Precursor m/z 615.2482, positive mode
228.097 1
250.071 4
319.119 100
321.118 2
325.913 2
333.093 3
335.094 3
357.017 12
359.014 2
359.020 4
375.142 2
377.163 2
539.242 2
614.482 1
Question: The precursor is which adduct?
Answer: [2M+Na]+
Question: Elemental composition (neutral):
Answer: C15H21ClN2O2
Question: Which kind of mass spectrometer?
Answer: Bruker timsTOF Pro 2
Question: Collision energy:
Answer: stepped 20/40/60 eV
Question: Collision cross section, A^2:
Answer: 258.8
